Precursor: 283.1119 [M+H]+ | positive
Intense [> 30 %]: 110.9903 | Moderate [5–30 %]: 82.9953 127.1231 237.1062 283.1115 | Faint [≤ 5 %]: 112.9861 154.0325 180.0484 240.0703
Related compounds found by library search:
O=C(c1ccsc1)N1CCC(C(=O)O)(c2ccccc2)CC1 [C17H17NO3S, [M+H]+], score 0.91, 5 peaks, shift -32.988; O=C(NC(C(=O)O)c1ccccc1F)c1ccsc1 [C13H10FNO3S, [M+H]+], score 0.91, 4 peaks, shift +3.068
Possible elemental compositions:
C13H16ClFN4 (-0.5 ppm), C11H12F2N6O (+2.0 ppm), C13H18N2O3S (+2.9 ppm), C12H21Cl2FN2 (-6.9 ppm), C13H21ClF2S (+9.1 ppm); 31 CHNOPSFCl formulas within 10 ppm
Which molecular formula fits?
C13H18N2O3S
What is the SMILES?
CCC(C(=O)O)N1CCN(C(=O)c2cccs2)CC1
Which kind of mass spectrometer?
Bruker timsTOF Pro 2
Collision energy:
stepped 20/40/60 eV
CCS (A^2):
165.9
